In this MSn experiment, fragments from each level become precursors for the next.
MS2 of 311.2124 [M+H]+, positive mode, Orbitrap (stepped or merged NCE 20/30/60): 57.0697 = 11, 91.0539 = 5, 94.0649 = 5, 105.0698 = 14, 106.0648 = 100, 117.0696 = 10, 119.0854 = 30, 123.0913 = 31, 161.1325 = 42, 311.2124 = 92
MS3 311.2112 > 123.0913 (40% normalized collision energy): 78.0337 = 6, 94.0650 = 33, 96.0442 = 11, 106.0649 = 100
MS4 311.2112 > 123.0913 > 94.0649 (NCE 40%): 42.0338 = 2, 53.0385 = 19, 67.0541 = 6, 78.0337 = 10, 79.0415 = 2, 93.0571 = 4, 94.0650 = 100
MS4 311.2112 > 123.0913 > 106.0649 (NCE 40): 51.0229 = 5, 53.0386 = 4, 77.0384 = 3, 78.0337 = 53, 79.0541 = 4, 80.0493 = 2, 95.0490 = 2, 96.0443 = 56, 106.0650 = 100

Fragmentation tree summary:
C20H27N2O+ -(C13H16O)-> C7H11N2+ -(CH3N)-> C6H8N+
C20H27N2O+ -(C13H16O)-> C7H11N2+ -(H3N)-> C7H8N+
Q: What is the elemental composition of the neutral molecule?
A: C20H26N2O
Q: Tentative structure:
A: CC(C)Cc1ccc(C(C)C(=O)NCCc2ccccn2)cc1
